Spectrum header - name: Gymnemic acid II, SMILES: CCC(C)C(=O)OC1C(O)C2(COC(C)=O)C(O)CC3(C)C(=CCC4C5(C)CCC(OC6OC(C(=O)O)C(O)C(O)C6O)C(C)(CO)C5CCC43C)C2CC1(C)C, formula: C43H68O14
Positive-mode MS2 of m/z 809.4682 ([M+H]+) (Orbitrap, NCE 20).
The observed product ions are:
peak_mz  RA  label
147.1164  18  C11H15+
149.1324  25  C11H17+
175.1483  29  C13H19+
189.1637  29  C14H21+
197.1325  41  C15H17+
205.1586  58  C14H21O+
207.1746  33  C14H23O+
211.1481  92  C16H19+
229.1587  71  C16H21O+
359.2734  32
377.2841  54
405.3163  18
417.3156  100
435.3261  94  C30H43O2+
611.3573  62  C36H51O8+
629.3666  28  C36H53O9+
